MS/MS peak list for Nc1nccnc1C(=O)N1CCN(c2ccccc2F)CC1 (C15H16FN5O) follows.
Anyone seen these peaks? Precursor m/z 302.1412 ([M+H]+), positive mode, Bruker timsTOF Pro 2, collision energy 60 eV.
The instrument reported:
67.0292   36; 69.0445   2; 77.0387   7; 91.0546   16; 94.0404   100; 95.0289   2; 96.0372   2; 96.0559   10; 109.0450   4; 110.0401   2; 117.0578   7; 118.0649   7; 121.0509   13; 122.0418   6; 124.0558   3; 136.0555   3; 138.0719   35
